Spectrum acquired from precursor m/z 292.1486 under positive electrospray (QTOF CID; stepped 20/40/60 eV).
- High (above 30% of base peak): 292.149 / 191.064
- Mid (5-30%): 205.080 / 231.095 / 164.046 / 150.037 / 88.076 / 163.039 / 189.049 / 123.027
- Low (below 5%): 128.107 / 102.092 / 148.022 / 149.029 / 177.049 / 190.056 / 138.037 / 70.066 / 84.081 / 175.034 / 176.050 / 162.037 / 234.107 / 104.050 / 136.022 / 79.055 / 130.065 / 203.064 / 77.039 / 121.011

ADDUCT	[M+H]+
PRECURSOR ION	C15H22N3OS+
FRAGMENTS	231.095 C13H15N2S+, 205.080 C11H13N2S+, 191.064 C10H11N2S+
FORMULA	C15H21N3OS
RDBE	7
GROUPS	alcohol, tertiary amine, aniline nitrogen, benzene ring, piperazine, thiazole
SMILES	Cc1cccc2sc(N3CCN(CCO)C(C)C3)nc12
